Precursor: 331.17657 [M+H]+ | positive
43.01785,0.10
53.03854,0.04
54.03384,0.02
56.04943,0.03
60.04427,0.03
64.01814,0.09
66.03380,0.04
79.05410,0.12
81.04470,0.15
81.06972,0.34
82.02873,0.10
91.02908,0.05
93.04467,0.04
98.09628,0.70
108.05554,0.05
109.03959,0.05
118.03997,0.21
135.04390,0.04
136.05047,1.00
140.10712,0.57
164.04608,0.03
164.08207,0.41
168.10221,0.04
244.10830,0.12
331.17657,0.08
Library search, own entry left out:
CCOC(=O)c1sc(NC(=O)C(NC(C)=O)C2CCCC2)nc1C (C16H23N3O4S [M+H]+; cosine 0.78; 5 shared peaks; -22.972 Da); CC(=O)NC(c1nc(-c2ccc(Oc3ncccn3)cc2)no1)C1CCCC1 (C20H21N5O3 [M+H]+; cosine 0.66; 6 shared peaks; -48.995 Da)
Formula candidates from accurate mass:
C17H22N4O3 (+0.3 ppm), C10H22N10OS (-1.8 ppm), C9H26N6O5S (+2.3 ppm), C11H23N8O2P (+3.4 ppm); 21 CHNOPSFCl formulas within 5 ppm
Neutral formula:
C17H22N4O3
Q: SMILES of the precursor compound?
CCOc1ncccc1-c1noc(C(NC(C)=O)C2CCCC2)n1
MS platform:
Orbitrap ID-X, MSn scans merged into one pseudo-MS2
Collision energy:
merged NCE 15/20/40/60
